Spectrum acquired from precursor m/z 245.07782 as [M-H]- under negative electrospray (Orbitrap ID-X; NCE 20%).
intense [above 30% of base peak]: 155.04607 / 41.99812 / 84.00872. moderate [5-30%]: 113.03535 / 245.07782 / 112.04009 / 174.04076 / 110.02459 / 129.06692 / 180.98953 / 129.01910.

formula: C9H14N2O6
smiles: O=C1CCN(C2OC(CO)C(O)C2O)C(=O)N1
name: 5,6-Dihydrouridine
